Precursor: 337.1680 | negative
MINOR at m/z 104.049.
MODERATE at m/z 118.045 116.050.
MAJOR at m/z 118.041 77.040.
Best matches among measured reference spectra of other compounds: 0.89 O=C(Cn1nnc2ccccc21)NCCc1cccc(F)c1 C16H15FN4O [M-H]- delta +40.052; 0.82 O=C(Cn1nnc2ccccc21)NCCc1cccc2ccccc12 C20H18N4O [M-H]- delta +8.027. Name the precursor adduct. [M-H]-. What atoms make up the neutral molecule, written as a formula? C19H22N4O2. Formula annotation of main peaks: 118.041 C6H4N3-; 116.050 C8H6N-; 104.049 C7H6N-; 77.040 C6H5-. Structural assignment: CC(C)OCc1ccc(CNC(=O)Cn2nnc3ccccc32)cc1. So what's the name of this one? 2-(1H-1,2,3-benzotriazol-1-yl)-N-({4-[(propan-2-yloxy)methyl]phenyl}methyl)acetamide. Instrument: Bruker timsTOF Pro 2. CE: 40 eV. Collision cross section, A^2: 189.7.
